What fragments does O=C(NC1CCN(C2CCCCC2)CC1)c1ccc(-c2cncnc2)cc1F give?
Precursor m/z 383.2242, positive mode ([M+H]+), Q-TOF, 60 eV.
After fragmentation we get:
big peaks [>30%]: [201.047]
mid-size peaks [5-30%]: [84.081, 146.041, 218.073]
small peaks [<5%]: [82.066, 83.086, 126.035, 166.160, 173.052]
CCS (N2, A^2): 201.3
